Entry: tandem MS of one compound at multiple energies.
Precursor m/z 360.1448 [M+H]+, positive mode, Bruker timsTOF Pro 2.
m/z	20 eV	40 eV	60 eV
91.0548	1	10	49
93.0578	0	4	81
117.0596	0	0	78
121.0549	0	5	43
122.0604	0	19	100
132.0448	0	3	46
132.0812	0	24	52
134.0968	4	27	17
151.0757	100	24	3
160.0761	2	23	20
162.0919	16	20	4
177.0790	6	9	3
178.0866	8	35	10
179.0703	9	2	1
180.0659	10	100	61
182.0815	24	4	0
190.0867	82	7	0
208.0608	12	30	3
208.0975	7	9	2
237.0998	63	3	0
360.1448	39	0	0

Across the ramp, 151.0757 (C9H11O2+) is the base peak at the low end and 122.0604 (C7H8NO+) at the high end.
- For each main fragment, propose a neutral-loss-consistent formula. 237.0998 C12H15NO4+, 208.0608 C10H10NO4+, 190.0867 C11H12NO2+, 182.0815 C9H12NO3+, 180.0659 C9H10NO3+, 178.0866 C10H12NO2+, 162.0919 C10H12NO+, 160.0761 C10H10NO+
- MolecularFormula: C19H21NO6
- Top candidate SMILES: COc1ccc(OC(C)C(=O)Nc2ccc(OCC(=O)O)cc2C)cc1
